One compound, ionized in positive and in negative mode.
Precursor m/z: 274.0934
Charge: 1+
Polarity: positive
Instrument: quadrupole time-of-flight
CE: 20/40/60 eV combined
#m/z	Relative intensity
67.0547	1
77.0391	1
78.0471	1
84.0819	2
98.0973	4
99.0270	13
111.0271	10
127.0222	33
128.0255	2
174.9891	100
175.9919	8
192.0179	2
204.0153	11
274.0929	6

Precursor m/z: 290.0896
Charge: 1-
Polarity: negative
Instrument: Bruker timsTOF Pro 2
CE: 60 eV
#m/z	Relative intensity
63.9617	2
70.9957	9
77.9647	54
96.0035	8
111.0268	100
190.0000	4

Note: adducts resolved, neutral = 291.0967 from 274.0934 as [M+H-H2O]+; 291.0969 from 290.0896 as [M-H]-.
Which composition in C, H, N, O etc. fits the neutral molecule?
C12H21NO3S2
Main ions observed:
from the [M-H]- precursor, 190.0000 C6H8NO2S2-, 111.0268 C6H7S-, 96.0035 C5H4S-, 77.9647 NO2S-
Canonical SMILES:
CCC(C)C(O)CNS(=O)(=O)c1cc(C)c(C)s1
